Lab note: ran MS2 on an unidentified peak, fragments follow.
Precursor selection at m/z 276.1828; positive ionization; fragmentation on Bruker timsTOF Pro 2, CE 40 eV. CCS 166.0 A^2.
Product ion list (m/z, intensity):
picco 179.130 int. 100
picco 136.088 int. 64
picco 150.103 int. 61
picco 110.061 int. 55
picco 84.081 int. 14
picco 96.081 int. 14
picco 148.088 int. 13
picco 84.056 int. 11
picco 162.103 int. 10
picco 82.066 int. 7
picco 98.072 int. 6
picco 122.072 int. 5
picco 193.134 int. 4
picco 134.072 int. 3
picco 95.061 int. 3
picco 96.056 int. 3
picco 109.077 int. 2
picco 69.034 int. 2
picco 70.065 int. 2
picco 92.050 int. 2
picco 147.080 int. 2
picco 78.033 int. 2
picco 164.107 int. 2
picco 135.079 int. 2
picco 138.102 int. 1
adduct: [M+H]+
formula: C14H21N5O
smiles: Cc1nc(C2CCCCN2Cc2nc(C)c(C)o2)n[nH]1
name: 1-[(4,5-dimethyl-1,3-oxazol-2-yl)methyl]-2-(5-methyl-1H-1,2,4-triazol-3-yl)piperidine
